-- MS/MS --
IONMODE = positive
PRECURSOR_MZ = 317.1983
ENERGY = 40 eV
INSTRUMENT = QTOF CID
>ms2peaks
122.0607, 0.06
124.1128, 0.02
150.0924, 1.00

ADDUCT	[M+H]+
NEUTRAL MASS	316.1899
CANDIDATE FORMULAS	C10H24N10S (+1.3 ppm), C8H26FN8O2P (+3.1 ppm), C17H24N4O2 (+3.5 ppm), C12H25ClN8 (+6.2 ppm); 19 CHNOPSFCl formulas within 10 ppm
FORMULA	C17H24N4O2
RDBE	8
SMILES	O=C(NCC1CCOC1c1cn[nH]c1)c1cc(C)n(CC)c1C
